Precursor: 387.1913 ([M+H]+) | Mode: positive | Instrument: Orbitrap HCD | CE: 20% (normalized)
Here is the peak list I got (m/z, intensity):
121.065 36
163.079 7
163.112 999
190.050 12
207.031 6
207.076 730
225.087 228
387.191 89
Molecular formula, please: C21H26N2O5. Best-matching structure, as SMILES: COc1ccc(CC(C)(C)NCC(O)c2cc(O)cc3c2OCC(=O)N3)cc1. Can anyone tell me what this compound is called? Olodaterol.
